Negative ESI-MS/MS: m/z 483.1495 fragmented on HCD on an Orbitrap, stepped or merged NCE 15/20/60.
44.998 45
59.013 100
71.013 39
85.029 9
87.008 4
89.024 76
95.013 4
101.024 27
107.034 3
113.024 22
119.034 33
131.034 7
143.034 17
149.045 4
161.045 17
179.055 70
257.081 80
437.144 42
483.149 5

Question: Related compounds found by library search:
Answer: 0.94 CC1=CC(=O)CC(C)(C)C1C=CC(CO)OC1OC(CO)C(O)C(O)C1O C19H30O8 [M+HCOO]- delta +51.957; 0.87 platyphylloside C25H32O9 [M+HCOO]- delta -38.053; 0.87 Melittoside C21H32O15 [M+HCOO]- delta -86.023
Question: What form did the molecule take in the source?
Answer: [M+HCOO]-
Question: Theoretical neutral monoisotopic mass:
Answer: 438.1526
Question: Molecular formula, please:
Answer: C21H26O10
Question: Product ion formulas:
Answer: 437.144 C21H25O10-, 257.081 C15H13O4-, 179.055 C6H11O6-, 119.034 C4H7O4-, 89.024 C3H5O3-, 71.013 C3H3O2-, 59.013 C2H3O2-, 44.998 CHO2-
Question: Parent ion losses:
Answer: CH2O2 (formic acid from the adduct) to 437.144
Question: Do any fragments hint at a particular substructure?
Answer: 113.024 = hexuronic-acid or hexose ring fragment; 59.013 = acetate or sugar cross-ring ion
Question: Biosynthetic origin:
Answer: Polyketides; Chromanes; Chromones
Question: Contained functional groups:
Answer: phenol, alcohol, glycoside, benzene ring
Question: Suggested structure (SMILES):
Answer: Cc1cc(=O)c2c(O)c3c(cc2o1)OC(C)(C)C(OC1OC(CO)C(O)C(O)C1O)C3
Question: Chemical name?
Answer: sec-o-Glucosylhamaudol
Question: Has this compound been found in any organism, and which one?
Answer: Saposhnikovia divaricata, Angelica japonica, Angelica genuflexa
